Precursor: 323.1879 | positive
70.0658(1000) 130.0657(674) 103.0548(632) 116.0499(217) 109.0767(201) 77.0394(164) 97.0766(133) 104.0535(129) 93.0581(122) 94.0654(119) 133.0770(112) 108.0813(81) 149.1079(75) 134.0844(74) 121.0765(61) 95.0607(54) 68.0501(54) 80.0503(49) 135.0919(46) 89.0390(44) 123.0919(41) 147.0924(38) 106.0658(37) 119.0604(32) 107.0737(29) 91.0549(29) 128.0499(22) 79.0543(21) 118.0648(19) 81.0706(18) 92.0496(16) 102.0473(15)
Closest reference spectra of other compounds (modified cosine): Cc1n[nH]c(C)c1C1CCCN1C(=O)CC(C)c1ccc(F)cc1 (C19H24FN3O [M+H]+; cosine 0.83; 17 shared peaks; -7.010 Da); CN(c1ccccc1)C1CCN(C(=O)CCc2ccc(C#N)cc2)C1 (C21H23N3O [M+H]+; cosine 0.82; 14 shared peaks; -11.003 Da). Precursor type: [M+H]+. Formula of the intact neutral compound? C19H22N4O. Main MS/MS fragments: 130.0657 C9H8N+, 103.0548 C8H7+, 70.0658 C4H8N+. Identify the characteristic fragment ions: 77.0394 = phenyl, 70.0658 = pyrrolinium (proline/pyrrolidine immonium). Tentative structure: Cc1n[nH]c(C)c1C1CCCN1C(=O)CCc1ccc(C#N)cc1. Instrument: Bruker timsTOF Pro 2. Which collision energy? 60 eV. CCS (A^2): 169.4.
